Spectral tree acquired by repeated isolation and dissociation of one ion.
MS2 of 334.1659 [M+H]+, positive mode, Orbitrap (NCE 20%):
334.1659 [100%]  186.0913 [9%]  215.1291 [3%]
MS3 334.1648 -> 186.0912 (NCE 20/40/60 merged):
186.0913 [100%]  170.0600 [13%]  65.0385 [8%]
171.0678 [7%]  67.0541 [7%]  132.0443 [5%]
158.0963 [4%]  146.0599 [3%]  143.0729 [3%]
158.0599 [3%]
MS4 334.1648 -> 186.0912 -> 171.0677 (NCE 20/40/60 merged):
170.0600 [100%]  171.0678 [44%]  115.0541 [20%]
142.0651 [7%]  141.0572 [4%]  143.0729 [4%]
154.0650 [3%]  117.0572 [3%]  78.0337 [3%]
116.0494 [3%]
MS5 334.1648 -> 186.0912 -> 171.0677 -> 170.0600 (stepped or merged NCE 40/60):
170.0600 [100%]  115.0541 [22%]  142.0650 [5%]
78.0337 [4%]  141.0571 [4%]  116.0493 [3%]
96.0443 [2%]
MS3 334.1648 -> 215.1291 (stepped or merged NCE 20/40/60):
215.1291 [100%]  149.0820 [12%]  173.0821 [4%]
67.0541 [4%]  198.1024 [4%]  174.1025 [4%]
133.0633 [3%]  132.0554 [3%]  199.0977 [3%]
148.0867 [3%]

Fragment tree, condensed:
C19H20N5O+ -(C7H8N4)-> C12H12NO+ -(CH3)-> C11H9NO+ -(H)-> C11H8NO+
C19H20N5O+ -(C7H5NO)-> C12H15N4+
1. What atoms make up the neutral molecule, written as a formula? C19H19N5O
2. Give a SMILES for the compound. Cn1c(N2CCCC(c3nc4ccccc4o3)C2)nc2cccnc21
